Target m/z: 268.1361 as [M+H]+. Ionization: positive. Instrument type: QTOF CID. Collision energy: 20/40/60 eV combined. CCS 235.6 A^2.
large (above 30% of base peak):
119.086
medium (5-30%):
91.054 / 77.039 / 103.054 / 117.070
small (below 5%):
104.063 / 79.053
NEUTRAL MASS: 267.1293
FRAGMENTS: 119.086 C9H11+, 91.054 C7H7+, 77.039 C6H5+
FORMULA: C14H21NO2S
GROUPS: amide; benzene ring
SMILES: CCCNC(=O)CS(=O)Cc1cc(C)ccc1C
NAME: 2-[(2,5-dimethylphenyl)methanesulfinyl]-N-propylacetamide
